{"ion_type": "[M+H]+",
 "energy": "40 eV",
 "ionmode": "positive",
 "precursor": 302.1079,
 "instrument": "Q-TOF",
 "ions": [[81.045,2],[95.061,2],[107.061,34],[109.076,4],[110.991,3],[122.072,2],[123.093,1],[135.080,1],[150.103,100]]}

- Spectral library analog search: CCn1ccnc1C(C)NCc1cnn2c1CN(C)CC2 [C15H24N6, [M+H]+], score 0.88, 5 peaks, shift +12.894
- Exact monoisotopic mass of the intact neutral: 301.0997
- Chemical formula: C14H15N5OS
- Label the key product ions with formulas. 150.103 C8H12N3+, 109.076 C6H9N2+, 107.061 C6H7N2+
- Annotation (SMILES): C(C)(c1nnc(-c2cccs2)o1)N1CCn2ccnc2C1
